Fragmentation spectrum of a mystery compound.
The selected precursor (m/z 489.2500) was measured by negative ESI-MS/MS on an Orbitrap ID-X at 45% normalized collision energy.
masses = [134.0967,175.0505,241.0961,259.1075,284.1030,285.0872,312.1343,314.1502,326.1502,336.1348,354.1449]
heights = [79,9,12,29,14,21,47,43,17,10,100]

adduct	[M-H]-
formula	C28H34N4O4
smiles	CC(C)c1ccc(NC(=O)CN2C(=O)C3CCCCN3c3ccc(C(=O)N4CCOCC4)cc32)cc1
